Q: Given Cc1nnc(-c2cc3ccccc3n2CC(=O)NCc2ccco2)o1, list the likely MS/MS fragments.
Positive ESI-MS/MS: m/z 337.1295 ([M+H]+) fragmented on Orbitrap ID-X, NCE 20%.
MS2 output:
mz 81.0333 intens 1000 = C5H5O+, mz 212.0819 intens 370 = C12H10N3O+, mz 230.0923 intens 22, mz 240.0766 intens 467 = C13H10N3O2+, mz 269.1034 intens 72 = C14H13N4O2+, mz 292.1082 intens 119, mz 320.1028 intens 40 = C18H14N3O3+, mz 337.1293 intens 31 = C18H17N4O3+
